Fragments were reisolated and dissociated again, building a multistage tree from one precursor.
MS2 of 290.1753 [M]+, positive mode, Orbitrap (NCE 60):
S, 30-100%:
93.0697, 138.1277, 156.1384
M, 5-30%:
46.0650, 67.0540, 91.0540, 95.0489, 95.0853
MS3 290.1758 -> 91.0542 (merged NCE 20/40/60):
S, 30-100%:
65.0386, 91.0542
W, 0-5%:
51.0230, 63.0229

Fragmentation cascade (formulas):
C17H24NO3+ -(C10H17NO3)-> C7H7+
FORMULA: C17H24NO3+
SMILES: C[N+]1(C)C2CCC1CC(OC(=O)C(O)c1ccccc1)C2
NAME: Methylhomatropine
